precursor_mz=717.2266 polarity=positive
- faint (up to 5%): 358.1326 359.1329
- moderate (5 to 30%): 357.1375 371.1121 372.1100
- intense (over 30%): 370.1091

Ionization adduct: [2M+Na]+
Formula: C18H21NO4S
MS2 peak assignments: 370.1091 C18H21NNaO4S+
Calculate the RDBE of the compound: 9
MS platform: Bruker timsTOF Pro 2
CE: 20 eV
CCS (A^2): 259.8
